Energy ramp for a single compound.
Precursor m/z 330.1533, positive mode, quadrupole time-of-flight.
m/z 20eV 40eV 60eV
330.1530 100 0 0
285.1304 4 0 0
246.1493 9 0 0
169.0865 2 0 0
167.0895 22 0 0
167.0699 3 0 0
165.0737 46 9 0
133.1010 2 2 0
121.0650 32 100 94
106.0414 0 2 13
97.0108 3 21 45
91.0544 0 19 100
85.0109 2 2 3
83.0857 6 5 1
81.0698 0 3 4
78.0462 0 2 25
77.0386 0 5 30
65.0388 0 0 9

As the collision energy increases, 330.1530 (C19H24NO2S+) gives way to 91.0544 (C7H7+) as the dominant ion.
{"adduct": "[M+H]+", "fragments": "167.0895 C10H15S+, 165.0737 C10H13S+, 121.0650 C8H9O+, 106.0414 C7H6O+, 97.0108 C5H5S+, 91.0544 C7H7+, 78.0462 C6H6+, 77.0386 C6H5+", "formula": "C19H23NO2S", "smiles": "COc1cccc(CNC(=O)C2(c3cccs3)CCCCC2)c1", "name": "N-[(3-methoxyphenyl)methyl]-1-(thiophen-2-yl)cyclohexane-1-carboxamide"}
